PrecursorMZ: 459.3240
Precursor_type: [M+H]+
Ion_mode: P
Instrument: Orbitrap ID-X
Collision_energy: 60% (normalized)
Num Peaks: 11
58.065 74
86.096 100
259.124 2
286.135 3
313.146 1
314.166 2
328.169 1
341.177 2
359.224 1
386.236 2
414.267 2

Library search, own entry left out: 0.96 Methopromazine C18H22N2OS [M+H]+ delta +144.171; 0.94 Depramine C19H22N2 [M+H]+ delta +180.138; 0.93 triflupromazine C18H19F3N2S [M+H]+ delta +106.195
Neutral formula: C28H38N6
What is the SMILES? c1(C)cc(NCCCN(C)C)c2ccc3c(ccc4c(NCCCN(C)C)cc(C)nc43)c2n1
